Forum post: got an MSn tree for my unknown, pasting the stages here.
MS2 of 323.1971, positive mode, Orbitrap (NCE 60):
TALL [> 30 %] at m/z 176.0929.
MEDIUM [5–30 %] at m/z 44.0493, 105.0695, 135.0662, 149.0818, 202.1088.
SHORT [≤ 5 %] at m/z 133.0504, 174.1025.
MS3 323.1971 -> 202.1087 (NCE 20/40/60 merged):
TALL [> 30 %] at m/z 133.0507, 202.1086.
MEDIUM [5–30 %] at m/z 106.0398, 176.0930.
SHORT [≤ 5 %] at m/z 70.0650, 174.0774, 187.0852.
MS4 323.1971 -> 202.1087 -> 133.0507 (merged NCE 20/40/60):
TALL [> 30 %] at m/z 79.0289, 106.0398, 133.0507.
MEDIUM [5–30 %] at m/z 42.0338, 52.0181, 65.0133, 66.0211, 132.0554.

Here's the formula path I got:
C18H23N6+ -(C8H11N)-> C10H12N5+ -(C4H7N)-> C6H5N4+
- Which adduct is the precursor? [M+H]+
- Chemical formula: C18H22N6
- Resolved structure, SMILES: Cn1cnc2c(N3CCN(CCc4ccccc4)CC3)ncnc21
